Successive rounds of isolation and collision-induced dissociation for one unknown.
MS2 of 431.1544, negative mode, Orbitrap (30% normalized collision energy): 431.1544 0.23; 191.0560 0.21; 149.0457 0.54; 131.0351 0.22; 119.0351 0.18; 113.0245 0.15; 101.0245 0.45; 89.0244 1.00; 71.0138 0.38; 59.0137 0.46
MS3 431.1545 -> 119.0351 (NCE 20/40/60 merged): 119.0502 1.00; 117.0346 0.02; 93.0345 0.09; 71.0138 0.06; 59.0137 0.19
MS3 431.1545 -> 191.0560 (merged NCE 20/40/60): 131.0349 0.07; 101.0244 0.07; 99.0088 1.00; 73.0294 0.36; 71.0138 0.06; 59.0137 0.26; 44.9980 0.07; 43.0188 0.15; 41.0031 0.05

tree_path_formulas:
C19H27O11- -(C15H20O7)-> C4H7O4-
C19H27O11- -(C12H16O5)-> C7H11O6-
Adduct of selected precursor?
[M-H]-
Formula:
C19H28O11
State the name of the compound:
Osmanthuside H
Deduced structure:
OCC1(O)COC(OCC2OC(OCCc3ccc(O)cc3)C(O)C(O)C2O)C1O
